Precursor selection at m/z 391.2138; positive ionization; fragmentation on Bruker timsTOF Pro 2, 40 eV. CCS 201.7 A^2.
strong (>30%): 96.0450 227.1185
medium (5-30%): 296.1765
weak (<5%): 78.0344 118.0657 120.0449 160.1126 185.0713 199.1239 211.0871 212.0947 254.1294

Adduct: [M+H]+
Formula: C23H26N4O2
Smiles: Cc1ccc(-n2ncc(C(=O)N3CCC(Oc4cccnc4)C3)c2C(C)C)cc1
